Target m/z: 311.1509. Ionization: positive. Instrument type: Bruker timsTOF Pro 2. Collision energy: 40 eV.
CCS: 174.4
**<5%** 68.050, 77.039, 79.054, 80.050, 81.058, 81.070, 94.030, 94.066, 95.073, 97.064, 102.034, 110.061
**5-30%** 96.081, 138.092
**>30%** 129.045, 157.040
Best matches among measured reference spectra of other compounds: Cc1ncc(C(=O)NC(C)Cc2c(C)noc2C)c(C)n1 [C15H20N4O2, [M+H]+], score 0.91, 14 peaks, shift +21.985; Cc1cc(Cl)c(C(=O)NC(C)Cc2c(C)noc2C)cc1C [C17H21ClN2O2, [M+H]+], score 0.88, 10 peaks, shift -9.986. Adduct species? [M+H]+. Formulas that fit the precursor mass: C17H18N4O2 (+2.1 ppm), C13H23FO7 (+2.7 ppm), C15H28Cl2O2 (-9.7 ppm); 33 CHNOPSFCl formulas within 10 ppm. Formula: C17H18N4O2. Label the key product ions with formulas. 157.040 C9H5N2O+; 129.045 C8H5N2+; 96.081 C6H10N+. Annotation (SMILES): Cc1noc(C)c1C(C)CNC(=O)c1ccc2nccnc2c1.
